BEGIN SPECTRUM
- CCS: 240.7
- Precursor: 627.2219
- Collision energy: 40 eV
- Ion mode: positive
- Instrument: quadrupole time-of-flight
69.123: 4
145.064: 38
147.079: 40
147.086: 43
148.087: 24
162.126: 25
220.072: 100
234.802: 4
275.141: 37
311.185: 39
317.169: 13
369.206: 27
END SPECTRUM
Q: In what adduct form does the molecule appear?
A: [2M+H]+
Q: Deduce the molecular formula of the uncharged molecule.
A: C16H15N3O4
Q: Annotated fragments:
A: 220.072 C10H10N3O3+; 147.079 C10H11O+; 145.064 C10H9O+
Q: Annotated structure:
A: O=C(O)c1cnc(C(=O)N2CCCC2c2ccc(O)cc2)cn1
